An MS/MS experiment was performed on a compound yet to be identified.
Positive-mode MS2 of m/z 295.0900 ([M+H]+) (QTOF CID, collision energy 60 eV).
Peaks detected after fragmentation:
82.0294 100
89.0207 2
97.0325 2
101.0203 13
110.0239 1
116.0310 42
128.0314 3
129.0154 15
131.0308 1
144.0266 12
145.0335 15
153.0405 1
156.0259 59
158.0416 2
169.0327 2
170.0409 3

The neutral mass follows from [M+H]+ as 295.0900 - 1.0073 = 294.0827 Da.
Formula: C14H12F2N2O3, +3.8 ppm, RDBE 9 (one of 51 candidates at 10 ppm).
Major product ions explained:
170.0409 C8H6F2NO+, loss of C6H7NO2
156.0259 C7H4F2NO+, loss of C7H9NO2
145.0335 C6H5F2NO+, loss of C8H8NO2
144.0266 C6H4F2NO+, loss of C8H9NO2
129.0154 C6H3F2O+, loss of C8H10N2O2
128.0314 C6H4F2N+, loss of C8H9NO3
116.0310 C5H4F2N+, loss of C9H9NO3
101.0203 C5H3F2+, loss of C9H10N2O3
Identified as CC1CN(C(=O)Cc2ccon2)c2cc(F)c(F)cc2O1 (molecular formula C14H12F2N2O3).
